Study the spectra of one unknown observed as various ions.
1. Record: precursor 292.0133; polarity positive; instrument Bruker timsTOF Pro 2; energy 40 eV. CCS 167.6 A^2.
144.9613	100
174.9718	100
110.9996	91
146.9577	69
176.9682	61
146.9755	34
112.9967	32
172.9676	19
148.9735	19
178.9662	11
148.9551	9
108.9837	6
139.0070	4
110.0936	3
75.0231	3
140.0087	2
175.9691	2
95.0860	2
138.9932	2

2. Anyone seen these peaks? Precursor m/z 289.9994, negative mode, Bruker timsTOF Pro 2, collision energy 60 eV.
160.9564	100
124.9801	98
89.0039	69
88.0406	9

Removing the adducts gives 291.0060 from 292.0133 as [M+H]+; 291.0067 from 289.9994 as [M-H]-.
Q: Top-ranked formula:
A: C11H11Cl2NO4
Q: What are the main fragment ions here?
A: from the [M+H]+ precursor, 174.9718 C7H5Cl2O+, 146.9755 C6H5Cl2+, 144.9613 C6H3Cl2+, 110.9996 C6H4Cl+, 108.9837 C6H2Cl+
Q: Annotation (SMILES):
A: CC(NC(=O)COc1cc(Cl)cc(Cl)c1)C(=O)O
Q: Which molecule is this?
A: (2R)-2-[2-(3,5-dichlorophenoxy)acetamido]propanoic acid
